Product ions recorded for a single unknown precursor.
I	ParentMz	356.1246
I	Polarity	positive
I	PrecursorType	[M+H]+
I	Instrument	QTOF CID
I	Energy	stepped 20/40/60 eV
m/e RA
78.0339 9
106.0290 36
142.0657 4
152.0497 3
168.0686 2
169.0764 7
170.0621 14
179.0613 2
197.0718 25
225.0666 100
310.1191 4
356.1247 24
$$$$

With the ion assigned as [M+H]+, the free molecule has mass 356.1246 - 1.0073 = 355.1173.
Accurate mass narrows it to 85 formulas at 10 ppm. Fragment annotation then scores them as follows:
C11H17N9O3S -0.5 ppm, 100%
C18H17N3O5 +1.4 ppm, 100%
C19H13N7O -2.3 ppm, 98%
C12H18N7O4P +4.3 ppm, 99%
NOTE: C18H17N3O5 and C11H17N9O3S tie on coverage -> reporting C18H17N3O5 (+1.4 ppm, RDBE 12)
Candidate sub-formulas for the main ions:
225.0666 C13H9N2O2+, loss of C5H9NO3
197.0718 C12H9N2O+, loss of C6H9NO4
170.0621 C11H8NO+, loss of C7H10N2O4
169.0764 C11H9N2+, loss of C7H9NO5
142.0657 C10H8N+, loss of C8H10N2O5
106.0290 C6H4NO+, loss of C12H14N2O4
78.0339 C5H4N+, loss of C13H14N2O5
Product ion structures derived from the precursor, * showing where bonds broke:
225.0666 *C(=O)c1cccc(NC(=O)c2cccnc2)c1
197.0718 *c1cccc(NC(=O)c2cccnc2)c1
106.0290 *C(=O)c1cccnc1
78.0339 *c1cccnc1
All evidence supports C18H17N3O5 with the connectivity O=C(Nc1cccc(C(=O)N2CCOC(C(=O)O)C2)c1)c1cccnc1.
Note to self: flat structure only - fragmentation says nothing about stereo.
